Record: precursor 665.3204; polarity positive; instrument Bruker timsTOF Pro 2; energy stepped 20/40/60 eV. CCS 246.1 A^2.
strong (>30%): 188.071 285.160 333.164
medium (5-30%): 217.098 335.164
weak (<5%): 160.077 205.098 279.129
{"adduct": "[2M+H]+", "formula": "C18H24N2O2S", "name": "1-{3-[3-(methylsulfanyl)azepane-1-carbonyl]phenyl}pyrrolidin-2-one", "smiles": "CSC1CCCCN(C(=O)c2cccc(N3CCCC3=O)c2)C1"}
